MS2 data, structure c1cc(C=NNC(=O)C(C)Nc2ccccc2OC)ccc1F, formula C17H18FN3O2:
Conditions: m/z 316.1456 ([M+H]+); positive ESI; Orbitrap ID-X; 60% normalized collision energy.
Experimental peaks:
165.0823/5% C9H10FN2+
150.0913/100% C9H12NO+
135.0678/6% C8H9NO+
124.0756/3% C7H10NO+
124.0555/3% C7H7FN+
123.0677/3% C7H9NO+
122.0598/3% C7H8NO+
122.0399/4% C7H5FN+
121.0520/50% C7H7NO+
120.0442/63% C7H6NO+
118.0649/3% C8H8N+
109.0521/3% C6H7NO+
108.0442/4% C6H6NO+
97.0446/5% C6H6F+
94.0648/3% C6H8N+
